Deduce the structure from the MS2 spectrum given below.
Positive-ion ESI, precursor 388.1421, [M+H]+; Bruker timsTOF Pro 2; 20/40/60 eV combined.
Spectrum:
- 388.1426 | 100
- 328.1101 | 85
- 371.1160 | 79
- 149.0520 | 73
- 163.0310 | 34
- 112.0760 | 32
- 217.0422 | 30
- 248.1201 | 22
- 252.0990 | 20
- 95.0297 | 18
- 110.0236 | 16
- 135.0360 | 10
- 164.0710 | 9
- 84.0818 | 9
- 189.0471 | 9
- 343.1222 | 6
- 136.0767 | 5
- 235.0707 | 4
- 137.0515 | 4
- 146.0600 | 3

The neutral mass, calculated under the [M+H]+ assumption, is 388.1421 - 1.0073 = 387.1348 Da.
Neutral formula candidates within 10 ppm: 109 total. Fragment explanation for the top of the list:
C18H18FN5O4 +1.4 ppm, 100%
C15H19F2N5O5 -1.6 ppm, 100%
C16H20F3N5OS +2.0 ppm, 100%
Both C18H18FN5O4 and C15H19F2N5O5 account for the product ions equally. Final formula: C18H18FN5O4 (+1.4 ppm, RDBE 12).
Fragment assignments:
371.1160 C18H16FN4O4+, loss of ammonia (H3N)
328.1101 C17H15FN3O3+, loss of CH4N2O
163.0310 C8H4FN2O+, loss of C10H15N3O3
149.0520 C8H6FN2+, loss of C10H13N3O4
112.0760 C6H10NO+, loss of C12H9FN4O3
These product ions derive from O=C1CC(C(=O)N2CCCC(c3nc(-c4ccc(F)cc4)no3)C2)NC(=O)N1, molecular formula C18H18FN5O4.
